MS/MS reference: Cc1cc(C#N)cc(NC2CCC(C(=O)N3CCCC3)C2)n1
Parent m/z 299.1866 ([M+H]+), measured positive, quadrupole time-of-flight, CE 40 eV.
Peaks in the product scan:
MAJOR (30-100%): 134.071 [C7H8N3+] 98.060 [C5H8NO+] 160.051 228.113 [C13H14N3O+]. MODERATE (5-30%): 166.123 [C10H16NO+] 200.119 [C12H14N3+] 117.045 [C7H5N2+] 72.081 [C4H10N+] 67.055 [C5H7+] 210.103 [C13H12N3+]. MINOR (0-5%): 95.050 [C6H7O+] 138.128 [C9H16N+].
Ion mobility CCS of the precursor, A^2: 174.8
